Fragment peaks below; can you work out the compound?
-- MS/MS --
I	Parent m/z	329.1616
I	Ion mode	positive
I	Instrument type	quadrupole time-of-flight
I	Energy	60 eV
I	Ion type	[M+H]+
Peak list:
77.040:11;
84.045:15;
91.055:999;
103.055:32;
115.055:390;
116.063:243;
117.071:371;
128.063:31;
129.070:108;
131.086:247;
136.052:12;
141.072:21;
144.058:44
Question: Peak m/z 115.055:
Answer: C9H7+
Question: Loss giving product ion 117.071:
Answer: C8H12N4O3
Question: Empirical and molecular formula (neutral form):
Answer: C17H20N4O3
Question: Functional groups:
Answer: amide, benzene ring
Question: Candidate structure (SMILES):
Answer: CC(C)(NC(=O)CC1CC1c1ccccc1)c1noc(C(N)=O)n1
